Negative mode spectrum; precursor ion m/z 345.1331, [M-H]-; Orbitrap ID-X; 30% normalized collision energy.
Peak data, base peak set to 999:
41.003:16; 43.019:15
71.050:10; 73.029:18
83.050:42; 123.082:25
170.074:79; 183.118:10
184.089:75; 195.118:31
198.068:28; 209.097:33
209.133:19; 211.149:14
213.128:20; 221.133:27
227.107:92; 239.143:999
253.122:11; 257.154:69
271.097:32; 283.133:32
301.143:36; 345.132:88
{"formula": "C19H22O6", "groups": "carboxylic acid, lactone, alcohol", "smiles": "C=C1CC23CC1C(O)CC2C12C=CC(O)C(C)(C(=O)O1)C2C3C(=O)O", "name": "Gibberellin A30"}
